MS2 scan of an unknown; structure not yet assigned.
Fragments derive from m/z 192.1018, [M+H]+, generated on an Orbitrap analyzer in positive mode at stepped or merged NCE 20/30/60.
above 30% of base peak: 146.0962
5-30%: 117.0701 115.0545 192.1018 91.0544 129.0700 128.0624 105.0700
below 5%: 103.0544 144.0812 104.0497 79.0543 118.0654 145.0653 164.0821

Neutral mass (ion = [M+H]+): 192.1018 - 1.0073 = 191.0945 Da.
My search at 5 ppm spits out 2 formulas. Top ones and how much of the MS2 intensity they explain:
C11H13NO2 -0.6 ppm, 45%
C6H14ClN5 +3.9 ppm, 0%
The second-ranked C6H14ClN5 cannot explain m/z 117.0701, whereas C11H13NO2 assigns it as C9H9+.
Of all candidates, C11H13NO2 explains the product ions best (-0.6 ppm, RDBE 6).
Working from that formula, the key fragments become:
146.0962 C10H12N+, loss of formic acid (or H2O + CO) (CH2O2)
129.0700 C10H9+, loss of CH5NO2
117.0701 C9H9+, loss of glycine (C2H5NO2)
115.0545 C9H7+, loss of C2H7NO2
91.0544 C7H7+, loss of C4H7NO2; benzyl/tropylium
What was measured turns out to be c1ccc(C2CCNC2C(=O)O)cc1, i.e. C11H13NO2.
